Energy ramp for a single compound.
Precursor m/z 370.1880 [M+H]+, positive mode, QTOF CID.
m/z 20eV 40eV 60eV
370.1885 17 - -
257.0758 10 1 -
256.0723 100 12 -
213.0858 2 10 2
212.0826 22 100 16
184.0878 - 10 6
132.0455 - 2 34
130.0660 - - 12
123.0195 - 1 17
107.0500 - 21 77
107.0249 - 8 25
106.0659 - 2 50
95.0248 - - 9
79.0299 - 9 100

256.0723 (C13H10N3O3+) dominates at low energy and 79.0299 (C4H3N2+) at high energy.
Which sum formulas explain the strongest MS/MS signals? 256.0723 C13H10N3O3+; 212.0826 C12H10N3O+; 132.0455 C8H6NO+; 130.0660 C9H8N+; 123.0195 C5H3N2O2+; 107.0249 C5H3N2O+; 106.0659 C7H8N+; 79.0299 C4H3N2+. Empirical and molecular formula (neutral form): C19H23N5O3. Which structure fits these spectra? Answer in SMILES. CCN1CCN(Cc2ccc(NC(=O)c3cnc(C(=O)O)cn3)cc2)CC1.
